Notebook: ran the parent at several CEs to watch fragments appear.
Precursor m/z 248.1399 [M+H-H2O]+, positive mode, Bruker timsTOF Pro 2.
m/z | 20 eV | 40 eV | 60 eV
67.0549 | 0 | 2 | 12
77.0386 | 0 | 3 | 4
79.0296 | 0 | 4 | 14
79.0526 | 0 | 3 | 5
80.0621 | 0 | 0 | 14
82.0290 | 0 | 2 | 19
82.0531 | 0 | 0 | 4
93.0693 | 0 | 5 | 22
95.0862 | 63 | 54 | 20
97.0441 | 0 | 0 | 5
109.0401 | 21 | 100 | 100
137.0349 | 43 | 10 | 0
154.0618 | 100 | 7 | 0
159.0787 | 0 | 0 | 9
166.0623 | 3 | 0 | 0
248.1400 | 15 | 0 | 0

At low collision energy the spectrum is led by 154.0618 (C6H8N3O2+); at high energy, 109.0401 (C5H5N2O+) takes over.
- Which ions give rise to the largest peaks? 154.0618 C6H8N3O2+; 137.0349 C6H5N2O2+; 109.0401 C5H5N2O+; 95.0862 C7H11+; 93.0693 C7H9+; 82.0290 C4H4NO+; 80.0621 C6H8+; 79.0296 C4H3N2+
- Which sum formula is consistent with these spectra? C13H19N3O3
- Any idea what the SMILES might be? COc1cncc(C(=O)NCC2(O)CCCCC2)n1
